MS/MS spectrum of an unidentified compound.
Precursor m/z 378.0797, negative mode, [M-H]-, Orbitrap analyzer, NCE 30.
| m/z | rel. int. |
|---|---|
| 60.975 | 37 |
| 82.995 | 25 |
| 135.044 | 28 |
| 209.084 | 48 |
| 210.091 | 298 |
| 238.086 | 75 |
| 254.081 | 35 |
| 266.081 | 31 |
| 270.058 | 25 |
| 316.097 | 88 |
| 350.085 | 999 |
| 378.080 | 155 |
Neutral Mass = 379.0878
Precursor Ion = C21H16NO4S-
Fragments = 350.085 C20H16NO3S-; 266.081 C16H12NO3-; 254.081 C15H12NO3-; 238.086 C15H12NO2-; 210.091 C14H12NO-
Neutral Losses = CO (carbon monoxide) to 350.085
Formula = C21H17NO4S
Rdbe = 14
Groups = ester, amide, ketone, benzene ring, thiophene
Smiles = Cc1ccc(C(=O)Nc2cccc(C(=O)OCC(=O)c3cccs3)c2)cc1
